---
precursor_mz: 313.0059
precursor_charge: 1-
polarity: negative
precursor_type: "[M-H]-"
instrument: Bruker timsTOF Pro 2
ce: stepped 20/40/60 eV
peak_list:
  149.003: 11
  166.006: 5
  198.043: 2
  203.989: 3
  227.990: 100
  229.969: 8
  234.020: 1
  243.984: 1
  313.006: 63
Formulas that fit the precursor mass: C12H11ClN2O4S (+1.2 ppm), C6H14F3N2O3PS2 (-1.2 ppm), C7H6ClF3N6O3 (-3.3 ppm), C16H8FO4P (-4.0 ppm); 92 CHNOPSFCl formulas within 10 ppm
What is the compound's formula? C12H11ClN2O4S
Inferred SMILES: Cc1cc(C(=O)Nc2ccc(Cl)c(S(C)(=O)=O)c2)on1
